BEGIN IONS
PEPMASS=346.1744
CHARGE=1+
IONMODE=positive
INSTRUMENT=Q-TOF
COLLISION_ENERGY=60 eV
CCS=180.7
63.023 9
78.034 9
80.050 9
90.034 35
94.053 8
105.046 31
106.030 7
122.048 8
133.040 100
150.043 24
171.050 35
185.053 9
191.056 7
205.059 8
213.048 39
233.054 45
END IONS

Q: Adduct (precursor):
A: [M+H]+
Q: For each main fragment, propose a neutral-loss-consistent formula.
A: 233.054 C9H8F3N2O2+; 213.048 C9H7F2N2O2+; 150.043 C7H6N2O2+; 90.034 C6H4N+; 80.050 C5H6N+
Q: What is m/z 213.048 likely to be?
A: C9H7F2N2O2+
Q: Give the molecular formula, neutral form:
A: C16H22F3N3O2
Q: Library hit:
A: N-{[2-(2,2,2-trifluoroethoxy)pyridin-4-yl]methyl}azocane-1-carboxamide
Q: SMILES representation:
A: O=C(NCc1ccnc(OCC(F)(F)F)c1)N1CCCCCCC1
